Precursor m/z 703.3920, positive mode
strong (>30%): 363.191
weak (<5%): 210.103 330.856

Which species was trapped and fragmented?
[2M+Na]+
Q: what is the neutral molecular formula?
C18H24N6O
Identify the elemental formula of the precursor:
C36H48N12NaO2+
Note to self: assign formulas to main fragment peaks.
363.191 C18H24N6NaO+
What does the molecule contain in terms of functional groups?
lactam, imidazole, pyrimidine
Structure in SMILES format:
Cc1cc(NCC2CCC(=O)N(C3CC3)C2c2nccn2C)ncn1
Which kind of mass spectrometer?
Bruker timsTOF Pro 2
CE:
60 eV
CCS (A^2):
275.9
